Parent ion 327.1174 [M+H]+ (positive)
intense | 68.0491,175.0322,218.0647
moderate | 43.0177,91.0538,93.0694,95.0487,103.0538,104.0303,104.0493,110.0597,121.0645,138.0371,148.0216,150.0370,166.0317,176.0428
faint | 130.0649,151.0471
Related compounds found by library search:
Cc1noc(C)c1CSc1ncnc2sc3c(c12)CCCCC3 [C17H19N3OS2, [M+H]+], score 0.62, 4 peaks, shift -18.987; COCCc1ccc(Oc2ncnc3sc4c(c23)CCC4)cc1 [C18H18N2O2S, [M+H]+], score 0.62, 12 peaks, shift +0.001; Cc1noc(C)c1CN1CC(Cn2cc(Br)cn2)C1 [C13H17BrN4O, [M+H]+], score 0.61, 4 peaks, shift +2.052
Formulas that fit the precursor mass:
C13H13F3N6O (-0.5 ppm), C12H24Cl2N4S (+0.8 ppm), C17H23ClO2S (-1.9 ppm); 31 CHNOPSFCl formulas within 5 ppm
What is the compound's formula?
C13H13F3N6O
Which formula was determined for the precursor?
C13H14F3N6O+
Determine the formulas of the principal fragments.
218.0647 C7H7F3N5+, 110.0597 C6H8NO+, 68.0491 C4H6N+
Connectivity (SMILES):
Cc1noc(C)c1CN(C)c1cc(C(F)(F)F)nc2ncnn12
Instrument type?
Orbitrap ID-X
Which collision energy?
60% (normalized)
